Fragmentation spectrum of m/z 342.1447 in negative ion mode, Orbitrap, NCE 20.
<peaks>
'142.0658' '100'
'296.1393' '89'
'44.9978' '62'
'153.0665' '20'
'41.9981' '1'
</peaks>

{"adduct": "[M+HCOO]-", "neutral_mass": "297.1477", "formula": "C17H19N3O2", "smiles": "O=C(NCC(=O)N1CCCC1)Nc1ccc2ccccc2c1"}
